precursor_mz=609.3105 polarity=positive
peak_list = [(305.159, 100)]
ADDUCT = [2M+H]+
FORMULA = C13H19F3N4O
FRAGMENTS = 305.159 C13H20F3N4O+
INSTRUMENT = Bruker timsTOF Pro 2
COLLISION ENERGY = 20 eV
CCS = 248.7
